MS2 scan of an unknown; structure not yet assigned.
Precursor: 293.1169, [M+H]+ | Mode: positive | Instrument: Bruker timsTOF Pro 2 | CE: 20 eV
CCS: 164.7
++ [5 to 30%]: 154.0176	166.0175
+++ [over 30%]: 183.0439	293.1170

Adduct [M+H]+ -> M = 293.1169 - 1.0073 = 292.1096 Da
Formula: C14H17ClN4O, +1.8 ppm, RDBE 8 (one of 41 candidates at 10 ppm).
Observed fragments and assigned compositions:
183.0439 C7H8ClN4+, loss of C7H10O
166.0175 C7H5ClN3+, loss of C7H13NO
154.0176 C6H5ClN3+, loss of C8H13NO
Cleaved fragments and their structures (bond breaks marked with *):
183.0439 *NCc1nnc2c(Cl)cccn12
166.0175 *Cc1nnc2c(Cl)cccn12
154.0176 *c1nnc2c(Cl)cccn12
So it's CC(=C)CC(C)C(=O)NCc1nnc2c(Cl)cccn12, which fits C14H17ClN4O.
